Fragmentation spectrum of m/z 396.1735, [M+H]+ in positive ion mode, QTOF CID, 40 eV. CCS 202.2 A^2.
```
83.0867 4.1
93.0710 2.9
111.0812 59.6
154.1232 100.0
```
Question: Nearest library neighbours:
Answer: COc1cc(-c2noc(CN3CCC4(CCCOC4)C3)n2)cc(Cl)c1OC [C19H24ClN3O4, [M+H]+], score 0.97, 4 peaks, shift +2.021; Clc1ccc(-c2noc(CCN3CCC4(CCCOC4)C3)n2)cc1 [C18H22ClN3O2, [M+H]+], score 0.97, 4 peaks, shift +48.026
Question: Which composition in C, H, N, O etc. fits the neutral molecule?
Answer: C19H23F2N3O4
Question: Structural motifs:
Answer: methoxy; tertiary amine; benzene ring; pyrrolidine
Question: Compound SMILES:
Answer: COc1cc(-c2noc(CN3CCC4(CCCOC4)C3)n2)ccc1OC(F)F
Question: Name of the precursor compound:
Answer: 2-({3-[4-(difluoromethoxy)-3-methoxyphenyl]-1,2,4-oxadiazol-5-yl}methyl)-7-oxa-2-azaspiro[4.5]decane
